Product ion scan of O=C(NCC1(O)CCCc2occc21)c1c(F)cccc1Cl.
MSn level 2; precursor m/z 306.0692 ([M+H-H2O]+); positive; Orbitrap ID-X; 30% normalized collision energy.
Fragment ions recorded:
156.9849(100.0%) 133.0647(31.6%) 174.0116(19.9%) 105.0697(7.7%) 306.0691(6.5%) 278.0744(3.9%) 158.0599(3.7%) 123.0803(2.4%)
